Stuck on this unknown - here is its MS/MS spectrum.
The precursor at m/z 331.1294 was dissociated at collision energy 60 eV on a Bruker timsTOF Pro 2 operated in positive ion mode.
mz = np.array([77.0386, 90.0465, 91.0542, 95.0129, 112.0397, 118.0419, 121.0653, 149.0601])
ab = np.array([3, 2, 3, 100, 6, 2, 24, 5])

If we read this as [M+H]+, the neutral should be 331.1294 - 1.0073 = 330.1221 Da.
Formula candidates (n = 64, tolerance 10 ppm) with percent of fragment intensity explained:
C10H18N8O3S -0.4 ppm, 100%
C17H18N2O5 +1.7 ppm, 100%
C14H19FN2O6 -1.8 ppm, 100%
C12H19ClN6O3 +4.3 ppm, 100%
C11H19N6O4P +4.8 ppm, 100%
Equal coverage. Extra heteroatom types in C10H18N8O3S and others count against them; C17H18N2O5 stands (+1.7 ppm, RDBE 10).
Fragment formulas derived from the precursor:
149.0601 C9H9O2+, loss of C8H10N2O3
121.0653 C8H9O+, loss of C9H10N2O4
112.0397 C5H6NO2+, loss of C12H13NO3
95.0129 C5H3O2+, loss of C12H16N2O3
Fragment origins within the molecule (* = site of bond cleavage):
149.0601 *Cc1ccc(C(=O)OC)cc1
121.0653 *Cc1ccc(C(*)=O)cc1
112.0397 *NC(=O)c1ccco1
95.0129 *C(=O)c1ccco1
This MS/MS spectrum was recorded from COC(=O)c1ccc(CNC(=O)CCNC(=O)c2ccco2)cc1, which has the formula C17H18N2O5.
